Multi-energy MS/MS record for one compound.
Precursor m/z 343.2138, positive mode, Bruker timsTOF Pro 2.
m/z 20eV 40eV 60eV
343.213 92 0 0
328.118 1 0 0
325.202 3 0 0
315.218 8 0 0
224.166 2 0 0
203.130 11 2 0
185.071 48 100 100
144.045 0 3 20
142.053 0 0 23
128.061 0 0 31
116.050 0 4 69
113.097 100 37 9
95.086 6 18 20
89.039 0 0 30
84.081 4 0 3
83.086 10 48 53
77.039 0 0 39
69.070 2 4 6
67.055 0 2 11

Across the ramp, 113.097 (C7H13O+) is the base peak at the low end and 185.071 (C11H9N2O+) at the high end.
{"adduct": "[M+H]+", "fragments": "203.130 C11H15N4+; 185.071 C11H9N2O+; 142.053 C9H6N2+; 116.050 C8H6N+; 113.097 C7H13O+; 95.086 C7H11+; 83.086 C6H11+; 77.039 C6H5+", "formula": "C19H26N4O2", "name": "6-({1-[(2R,3R)-3-(propan-2-yl)oxolane-2-carbonyl]piperidin-4-yl}amino)pyridine-3-carbonitrile", "smiles": "CC(C)C1CCOC1C(=O)N1CCC(Nc2ccc(C#N)cn2)CC1"}
